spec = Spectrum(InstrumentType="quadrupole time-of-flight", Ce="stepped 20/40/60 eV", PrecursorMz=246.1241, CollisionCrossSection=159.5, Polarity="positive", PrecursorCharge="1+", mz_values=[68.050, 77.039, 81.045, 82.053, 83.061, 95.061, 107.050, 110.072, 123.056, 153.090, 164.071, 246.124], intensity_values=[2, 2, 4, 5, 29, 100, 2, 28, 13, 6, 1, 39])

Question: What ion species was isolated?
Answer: [M+H]+
Question: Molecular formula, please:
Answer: C13H15N3O2
Question: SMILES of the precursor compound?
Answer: C(=O)(COc1ccccc1)NCc1ccnn1C
